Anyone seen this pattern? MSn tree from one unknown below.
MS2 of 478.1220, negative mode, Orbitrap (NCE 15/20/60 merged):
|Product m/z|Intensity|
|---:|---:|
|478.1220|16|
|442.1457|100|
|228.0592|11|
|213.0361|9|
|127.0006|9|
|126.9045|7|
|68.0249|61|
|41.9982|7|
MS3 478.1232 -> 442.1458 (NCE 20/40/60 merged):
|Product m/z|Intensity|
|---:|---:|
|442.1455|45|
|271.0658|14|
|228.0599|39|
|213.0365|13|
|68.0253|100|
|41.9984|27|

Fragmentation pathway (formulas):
C23H21ClN7OS- -(ClH)-> C23H20N7OS-
Q: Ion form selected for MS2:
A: [M+Cl]-
Q: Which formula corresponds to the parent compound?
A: C23H21N7OS
Q: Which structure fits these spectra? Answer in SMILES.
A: Cc1nn(C)c2nc(-c3cccs3)cc(C(=O)NCc3ccccc3Cn3cncn3)c12
